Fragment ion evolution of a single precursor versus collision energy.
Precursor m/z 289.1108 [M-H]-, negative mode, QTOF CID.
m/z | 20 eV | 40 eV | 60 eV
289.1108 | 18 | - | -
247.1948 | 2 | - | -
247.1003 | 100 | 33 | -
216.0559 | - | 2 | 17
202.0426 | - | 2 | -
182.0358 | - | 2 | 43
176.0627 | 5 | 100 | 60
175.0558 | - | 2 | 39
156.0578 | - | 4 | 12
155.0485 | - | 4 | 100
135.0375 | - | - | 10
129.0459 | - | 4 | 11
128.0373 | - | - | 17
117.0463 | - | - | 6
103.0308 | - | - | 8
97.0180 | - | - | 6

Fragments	247.1003 C12H12FN4O-; 182.0358 C10H4N3O-; 176.0627 C9H7FN3-
Formula	C14H15FN4O2
Smiles	CC(=O)N(C)CC(=O)Nc1ccc(-n2cccn2)c(F)c1
